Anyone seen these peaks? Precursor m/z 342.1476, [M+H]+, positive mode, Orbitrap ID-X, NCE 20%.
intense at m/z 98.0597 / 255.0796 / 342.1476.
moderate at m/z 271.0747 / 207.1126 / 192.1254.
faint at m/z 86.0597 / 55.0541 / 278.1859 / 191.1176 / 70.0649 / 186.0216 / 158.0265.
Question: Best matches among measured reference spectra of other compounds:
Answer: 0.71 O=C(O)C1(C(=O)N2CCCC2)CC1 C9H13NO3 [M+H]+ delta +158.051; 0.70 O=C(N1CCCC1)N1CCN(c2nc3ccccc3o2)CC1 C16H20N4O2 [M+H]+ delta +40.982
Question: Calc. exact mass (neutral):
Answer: 341.1409
Question: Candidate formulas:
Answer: C10H24ClN7O2S (+0.7 ppm), C15H23N3O4S (-1.8 ppm), C16H24NO5P (+3.3 ppm), C23H19NO2 (-3.7 ppm), C11H16F5N7 (+4.7 ppm); 26 CHNOPSFCl formulas within 5 ppm
Question: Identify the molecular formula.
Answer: C15H23N3O4S
Question: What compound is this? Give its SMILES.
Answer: c1(C(=O)N2CCCC2)cc(S(=O)(=O)N2CCOCC2)c(C)n1C
Question: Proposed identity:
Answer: 4-{[1,2-DIMETHYL-5-(PYRROLIDINE-1-CARBONYL)-1H-PYRROL-3-YL]SULFONYL}MORPHOLINE
